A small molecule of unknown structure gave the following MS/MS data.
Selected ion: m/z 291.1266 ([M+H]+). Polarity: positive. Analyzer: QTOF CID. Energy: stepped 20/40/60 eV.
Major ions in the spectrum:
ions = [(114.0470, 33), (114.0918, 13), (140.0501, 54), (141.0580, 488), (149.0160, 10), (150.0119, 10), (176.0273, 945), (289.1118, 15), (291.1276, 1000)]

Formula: C16H19ClN2O
Smiles: OCC1CCN(Cc2cc(Cl)cc3cccnc23)CC1
